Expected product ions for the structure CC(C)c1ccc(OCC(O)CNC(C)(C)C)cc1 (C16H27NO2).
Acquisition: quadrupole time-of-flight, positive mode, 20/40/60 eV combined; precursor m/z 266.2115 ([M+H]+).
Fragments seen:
210.1497; 100 | 266.2121; 27 | 175.1124; 21 | 91.0543; 13 | 133.0653; 12 | 105.0701; 10 | 74.0601; 7 | 149.0967; 6 | 119.0860; 5 | 107.0493; 5 | 77.0386; 4 | 79.0543; 3 | 163.1127; 3 | 103.0547; 2 | 93.0699; 2
